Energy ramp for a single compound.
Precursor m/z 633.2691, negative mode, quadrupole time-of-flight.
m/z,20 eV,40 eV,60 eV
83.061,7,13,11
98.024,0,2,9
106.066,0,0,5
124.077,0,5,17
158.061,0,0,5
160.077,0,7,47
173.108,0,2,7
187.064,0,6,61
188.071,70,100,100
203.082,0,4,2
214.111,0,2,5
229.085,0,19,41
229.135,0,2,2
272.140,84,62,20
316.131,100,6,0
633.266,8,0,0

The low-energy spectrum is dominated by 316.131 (C16H18N3O4-), the high-energy spectrum by 188.071 (C11H10NO2-).
1. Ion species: [2M-H]-
2. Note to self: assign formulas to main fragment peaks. 316.131 C16H18N3O4-; 272.140 C15H18N3O2-; 188.071 C11H10NO2-; 160.077 C10H10NO-; 124.077 C7H10NO-; 83.061 C4H7N2-
3. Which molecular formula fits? C16H19N3O4
4. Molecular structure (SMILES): CC(C)c1noc(CCC(=O)Nc2cccc(CC(=O)O)c2)n1
